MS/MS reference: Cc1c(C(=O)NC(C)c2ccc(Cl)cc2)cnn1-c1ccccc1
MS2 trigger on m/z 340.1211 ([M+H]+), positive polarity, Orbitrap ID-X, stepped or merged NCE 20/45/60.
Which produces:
340.1207 100 C19H19ClN3O+
202.0974 65 C11H12N3O+
185.0709 36 C11H9N2O+
159.0915 26 C10H11N2+
139.0307 97 C8H8Cl+
132.0807 3 C9H10N+
130.0651 2 C9H8N+
118.0650 38 C8H8N+
117.0573 2 C8H7N+
105.0446 2
103.0541 47 C8H7+
95.0490 6
